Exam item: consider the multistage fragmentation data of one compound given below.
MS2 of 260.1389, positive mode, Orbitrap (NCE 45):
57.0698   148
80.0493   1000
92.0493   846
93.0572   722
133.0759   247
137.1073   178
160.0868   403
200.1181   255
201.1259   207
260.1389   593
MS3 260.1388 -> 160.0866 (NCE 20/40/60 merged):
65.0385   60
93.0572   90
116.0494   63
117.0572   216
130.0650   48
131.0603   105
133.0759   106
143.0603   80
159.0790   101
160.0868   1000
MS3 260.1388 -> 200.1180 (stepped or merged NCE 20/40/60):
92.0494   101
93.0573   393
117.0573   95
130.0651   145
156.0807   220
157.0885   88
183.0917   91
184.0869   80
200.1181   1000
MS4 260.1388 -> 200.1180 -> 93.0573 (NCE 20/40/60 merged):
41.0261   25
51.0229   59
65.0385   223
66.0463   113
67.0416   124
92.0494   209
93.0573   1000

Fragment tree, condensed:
C14H18N3O2+ -(C5H8O2)-> C9H10N3+
C14H18N3O2+ -(C2H4O2)-> C12H14N3+ -(C6H7N2)-> C6H7N+
Which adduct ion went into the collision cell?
[M+H]+
Which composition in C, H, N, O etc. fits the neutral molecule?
C14H17N3O2
Give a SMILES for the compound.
CC(C)(C)c1cc(C(=O)O)nn1Cc1cccnc1
